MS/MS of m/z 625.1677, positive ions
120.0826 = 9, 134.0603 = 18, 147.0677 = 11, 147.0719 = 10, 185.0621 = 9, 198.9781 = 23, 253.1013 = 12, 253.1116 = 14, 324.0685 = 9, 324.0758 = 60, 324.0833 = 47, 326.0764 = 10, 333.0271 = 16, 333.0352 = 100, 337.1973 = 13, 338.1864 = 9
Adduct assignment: [2M+Na]+. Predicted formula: C15H15N3O2S. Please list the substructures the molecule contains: aniline nitrogen; sulfonamide; benzene ring. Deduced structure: CN(CC1=Nc2ccccc2S(=O)(=O)N1)c1ccccc1. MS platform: Bruker timsTOF Pro 2. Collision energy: 60 eV. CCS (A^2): 254.4.
